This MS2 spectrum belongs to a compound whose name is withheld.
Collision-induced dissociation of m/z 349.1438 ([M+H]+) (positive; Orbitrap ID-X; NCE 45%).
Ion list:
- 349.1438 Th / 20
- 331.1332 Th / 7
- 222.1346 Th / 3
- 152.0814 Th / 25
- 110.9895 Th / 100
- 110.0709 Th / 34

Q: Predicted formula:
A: C15H20N6O2S
Q: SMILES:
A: CN(C)c1nc(CNC(=O)c2ccsc2)nc(N2CCOCC2)n1
